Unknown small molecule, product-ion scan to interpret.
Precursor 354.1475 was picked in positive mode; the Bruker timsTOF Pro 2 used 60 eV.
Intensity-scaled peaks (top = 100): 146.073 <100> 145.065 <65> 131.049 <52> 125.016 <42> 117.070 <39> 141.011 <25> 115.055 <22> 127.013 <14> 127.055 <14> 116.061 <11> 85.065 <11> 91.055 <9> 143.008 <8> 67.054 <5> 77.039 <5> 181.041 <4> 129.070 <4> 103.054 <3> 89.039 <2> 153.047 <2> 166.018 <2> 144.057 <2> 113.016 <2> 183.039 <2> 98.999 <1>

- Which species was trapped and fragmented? [M+H]+
- MolecularFormula: C18H24ClNO4
- SMILES: CC(OCC1CCCO1)C(=O)NC1CCCOc2c(Cl)cccc21
